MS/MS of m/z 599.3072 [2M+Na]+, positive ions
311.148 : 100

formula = C15H20N4O2
instrument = Bruker timsTOF Pro 2
collision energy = 20 eV
ccs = 247.0
